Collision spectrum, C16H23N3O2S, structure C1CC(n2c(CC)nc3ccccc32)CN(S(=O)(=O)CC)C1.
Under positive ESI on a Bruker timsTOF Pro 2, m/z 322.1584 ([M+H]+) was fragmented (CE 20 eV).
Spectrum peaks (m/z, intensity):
84.0815/79 [C5H10N+], 122.0276/117 [C3H8NO2S+], 176.0747/999 [C7H14NO2S+], 322.1594/992 [C16H24N3O2S+]
